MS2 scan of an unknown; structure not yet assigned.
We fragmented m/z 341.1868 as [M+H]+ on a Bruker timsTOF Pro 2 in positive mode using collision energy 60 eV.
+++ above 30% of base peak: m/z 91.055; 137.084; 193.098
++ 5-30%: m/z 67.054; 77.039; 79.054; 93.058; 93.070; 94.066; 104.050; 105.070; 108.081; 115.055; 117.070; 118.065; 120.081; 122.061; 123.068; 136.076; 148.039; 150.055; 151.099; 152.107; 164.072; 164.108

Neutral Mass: 340.1787
Precursor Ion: C20H25N2O3+
Fragments: 193.098 C10H13N2O2+; 137.084 C8H11NO+; 122.061 C7H8NO+; 117.070 C9H9+; 115.055 C9H7+; 93.070 C7H9+; 91.055 C7H7+; 77.039 C6H5+
Formula: C20H24N2O3
Smiles: CC(C)c1cc(C(=O)N2CCOC(Cc3ccccc3)C2)cc(O)n1
